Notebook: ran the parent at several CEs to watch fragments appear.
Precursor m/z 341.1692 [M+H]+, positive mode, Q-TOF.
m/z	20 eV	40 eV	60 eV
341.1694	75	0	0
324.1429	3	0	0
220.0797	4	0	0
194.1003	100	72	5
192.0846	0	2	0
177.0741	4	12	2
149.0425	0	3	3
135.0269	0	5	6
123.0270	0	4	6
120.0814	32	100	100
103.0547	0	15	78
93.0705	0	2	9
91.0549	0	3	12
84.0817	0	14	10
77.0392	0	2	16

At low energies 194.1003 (C11H16NS+) dominates the spectrum; 120.0814 (C8H10N+) does so at high energies.
Which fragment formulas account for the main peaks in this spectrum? 194.1003 C11H16NS+; 177.0741 C11H13S+; 120.0814 C8H10N+; 103.0547 C8H7+; 91.0549 C7H7+; 84.0817 C5H10N+; 77.0392 C6H5+. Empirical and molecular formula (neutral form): C20H24N2OS. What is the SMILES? NC(Cc1ccccc1)C(=O)N1CCC(CSc2ccccc2)C1.
